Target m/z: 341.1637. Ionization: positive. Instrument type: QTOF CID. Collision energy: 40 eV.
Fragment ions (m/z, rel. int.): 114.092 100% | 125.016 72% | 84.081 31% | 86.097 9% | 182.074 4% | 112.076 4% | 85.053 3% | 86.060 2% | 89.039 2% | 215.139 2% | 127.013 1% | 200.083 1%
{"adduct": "[M+H]+", "neutral_mass": "340.1554", "precursor_ion": "C17H26ClN2O3+", "fragments": "182.074 C10H13ClN+, 125.016 C7H6Cl+, 114.092 C6H12NO+, 112.076 C6H10NO+, 86.097 C5H12N+, 84.081 C5H10N+", "diagnostic_ions": "125.016 = chlorobenzyl", "formula": "C17H25ClN2O3", "rdbe": "6", "groups": "amide; alcohol; tertiary amine; benzene ring; morpholine; aryl chloride", "smiles": "O=C(C1CN(CC)CCO1)N(CCCO)Cc1cccc(Cl)c1"}
